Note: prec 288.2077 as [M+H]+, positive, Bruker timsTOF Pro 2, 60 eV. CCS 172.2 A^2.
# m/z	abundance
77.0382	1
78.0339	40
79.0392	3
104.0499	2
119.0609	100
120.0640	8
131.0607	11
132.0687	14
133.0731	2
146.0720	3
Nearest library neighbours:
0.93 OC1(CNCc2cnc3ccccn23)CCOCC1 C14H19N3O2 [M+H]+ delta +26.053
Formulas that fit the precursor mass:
C17H25N3O (+2.3 ppm), C15H30NO2P (-3.5 ppm), C10H22FN9 (+7.7 ppm); 8 CHNOPSFCl formulas within 10 ppm
Provide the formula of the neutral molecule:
C17H25N3O
Composition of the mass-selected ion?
C17H26N3O+
Top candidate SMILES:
CC(C)(C)C1OCCC1CNCc1cccc2nccn12
